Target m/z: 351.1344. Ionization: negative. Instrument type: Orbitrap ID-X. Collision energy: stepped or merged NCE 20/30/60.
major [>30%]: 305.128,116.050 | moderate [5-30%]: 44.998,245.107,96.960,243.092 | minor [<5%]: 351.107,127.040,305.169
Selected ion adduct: [M+HCOO]-
Assigned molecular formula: C19H18N2O2
Can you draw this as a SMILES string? c1cccc2[nH]cc(C(c3c[nH]c4ccccc34)C(O)CO)c12
Which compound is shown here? Fusarindole B
